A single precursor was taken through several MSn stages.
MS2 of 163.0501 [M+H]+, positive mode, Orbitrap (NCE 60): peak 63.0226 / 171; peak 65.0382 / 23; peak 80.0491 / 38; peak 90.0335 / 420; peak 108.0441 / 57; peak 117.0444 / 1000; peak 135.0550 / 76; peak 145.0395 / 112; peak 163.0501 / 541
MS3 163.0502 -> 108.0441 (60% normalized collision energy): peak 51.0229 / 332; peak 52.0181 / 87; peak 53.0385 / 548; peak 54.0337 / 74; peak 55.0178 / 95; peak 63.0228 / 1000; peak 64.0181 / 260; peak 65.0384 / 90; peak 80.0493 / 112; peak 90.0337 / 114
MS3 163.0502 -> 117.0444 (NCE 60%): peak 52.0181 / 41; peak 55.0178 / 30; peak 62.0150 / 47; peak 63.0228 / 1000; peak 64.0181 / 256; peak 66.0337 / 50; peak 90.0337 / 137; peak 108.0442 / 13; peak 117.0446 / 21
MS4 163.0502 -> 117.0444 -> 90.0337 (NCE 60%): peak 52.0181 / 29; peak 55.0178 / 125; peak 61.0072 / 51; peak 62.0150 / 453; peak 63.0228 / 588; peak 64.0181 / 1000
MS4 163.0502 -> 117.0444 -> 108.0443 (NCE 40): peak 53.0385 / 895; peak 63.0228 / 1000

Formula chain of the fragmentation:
C8H7N2O2+ -(C2HNO)-> C6H6NO+
C8H7N2O2+ -(CH2O2)-> C7H5N2+ -(CHN)-> C6H4N+
Formula: C8H6N2O2
Smiles: O=C(O)c1c[nH]c2cccnc12
